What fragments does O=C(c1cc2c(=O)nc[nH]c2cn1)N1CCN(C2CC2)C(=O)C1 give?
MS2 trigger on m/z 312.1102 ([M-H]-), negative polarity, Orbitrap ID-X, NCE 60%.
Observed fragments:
(41.9981 7)
(65.9980 6)
(94.0167 7)
(95.0007 6)
(120.0198 6)
(122.0116 6)
(145.0275 100)
(146.0354 50)
(148.0146 9)
(159.0431 15)
(171.0306 10)
(199.0254 10)
(200.0332 10)
(201.0411 26)
(215.0567 5)
(227.0566 5)
